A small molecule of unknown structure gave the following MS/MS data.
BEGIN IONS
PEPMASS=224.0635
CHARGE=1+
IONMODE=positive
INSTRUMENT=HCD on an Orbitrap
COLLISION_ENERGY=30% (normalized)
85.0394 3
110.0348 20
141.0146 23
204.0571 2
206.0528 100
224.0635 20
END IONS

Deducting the [M+H]+ adduct from the precursor gives 224.0635 - 1.0073 = 223.0562 Da.
Note: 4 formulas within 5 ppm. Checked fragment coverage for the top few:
C5H13N5OS2 +0.3 ppm, 85%
C12H11ClFN -0.8 ppm, 1%
C10H7F2N3O +2.3 ppm, 100%
C7H8F3N3O2 -2.9 ppm, 16%
Second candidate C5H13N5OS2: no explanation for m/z 204.0571. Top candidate C10H7F2N3O: C10H7FN3O+.
Top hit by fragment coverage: C10H7F2N3O [+2.3 ppm, RDBE 8]
Breaking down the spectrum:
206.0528 C10H6F2N3+, loss of water (H2O)
141.0146 C7H3F2O+, loss of C3H5N3
110.0348 C4H4N3O+, loss of C6H4F2
Which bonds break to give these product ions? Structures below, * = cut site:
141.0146 *C(=O)c1c(F)cccc1F
110.0348 *C(=O)Nc1ccn[nH]1
Compound: CRAC intermediate 1. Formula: C10H7F2N3O. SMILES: O=C(Nc1ccn[nH]1)c1c(F)cccc1F.
